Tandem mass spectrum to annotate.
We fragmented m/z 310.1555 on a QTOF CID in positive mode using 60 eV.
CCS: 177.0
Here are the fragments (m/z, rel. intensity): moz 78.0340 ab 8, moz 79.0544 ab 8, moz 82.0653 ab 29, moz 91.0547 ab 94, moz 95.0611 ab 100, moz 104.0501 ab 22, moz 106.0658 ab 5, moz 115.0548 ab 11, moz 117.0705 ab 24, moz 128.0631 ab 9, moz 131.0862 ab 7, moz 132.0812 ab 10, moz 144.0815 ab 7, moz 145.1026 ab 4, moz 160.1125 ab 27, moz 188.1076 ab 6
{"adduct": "[M+H]+", "neutral_mass": "309.1477", "precursor_ion": "C18H20N3O2+", "fragments": "95.0611 C5H7N2+, 91.0547 C7H7+, 82.0653 C5H8N+", "diagnostic_ions": "91.0547 = benzyl/tropylium", "formula": "C18H19N3O2", "rdbe": "11", "groups": "amide; lactam; benzene ring; pyridine", "smiles": "O=C(Nc1ccncc1)C(c1ccccc1)N1CCCCC1=O", "name": "2-(2-oxopiperidin-1-yl)-2-phenyl-N-(pyridin-4-yl)acetamide"}
